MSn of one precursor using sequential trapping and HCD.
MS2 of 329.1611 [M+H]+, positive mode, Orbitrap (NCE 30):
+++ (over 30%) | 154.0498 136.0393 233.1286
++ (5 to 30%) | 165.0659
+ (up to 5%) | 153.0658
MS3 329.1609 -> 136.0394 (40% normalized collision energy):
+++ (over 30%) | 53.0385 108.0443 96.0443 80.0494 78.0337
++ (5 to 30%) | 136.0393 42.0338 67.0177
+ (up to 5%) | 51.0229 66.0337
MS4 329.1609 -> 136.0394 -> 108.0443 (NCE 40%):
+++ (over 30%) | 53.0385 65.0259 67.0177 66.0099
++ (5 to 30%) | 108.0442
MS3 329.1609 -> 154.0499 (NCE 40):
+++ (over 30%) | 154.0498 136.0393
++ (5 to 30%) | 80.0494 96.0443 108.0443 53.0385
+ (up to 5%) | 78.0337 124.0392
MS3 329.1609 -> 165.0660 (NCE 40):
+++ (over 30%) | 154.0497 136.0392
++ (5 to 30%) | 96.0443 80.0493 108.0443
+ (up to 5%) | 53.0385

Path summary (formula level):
C17H21N4O3+ -(C10H15N3O)-> C7H6NO2+ -(CO)-> C6H6NO+
C17H21N4O3+ -(C9H12N2O)-> C8H9N2O2+
Formula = C17H20N4O3
Smiles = Cn1cccc(C(=O)N2CCC(COc3ncccn3)CC2)c1=O
